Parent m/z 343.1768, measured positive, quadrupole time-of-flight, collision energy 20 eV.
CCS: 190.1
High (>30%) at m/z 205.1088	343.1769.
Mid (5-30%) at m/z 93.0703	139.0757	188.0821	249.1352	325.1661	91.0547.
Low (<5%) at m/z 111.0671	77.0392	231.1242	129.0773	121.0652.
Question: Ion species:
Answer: [M+H]+
Question: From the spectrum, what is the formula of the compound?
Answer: C18H22N4O3
Question: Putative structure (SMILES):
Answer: O=C(NCc1nc(COc2ccccc2)n[nH]1)C1CC12CCOCC2
